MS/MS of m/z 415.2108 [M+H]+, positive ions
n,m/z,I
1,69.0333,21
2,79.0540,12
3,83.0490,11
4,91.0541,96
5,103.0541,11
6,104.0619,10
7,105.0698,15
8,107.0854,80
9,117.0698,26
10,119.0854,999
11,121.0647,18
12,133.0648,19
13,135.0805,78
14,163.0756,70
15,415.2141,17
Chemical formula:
C24H30O6
Instrument:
Orbitrap ID-X
Collision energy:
stepped or merged NCE 15/20/60
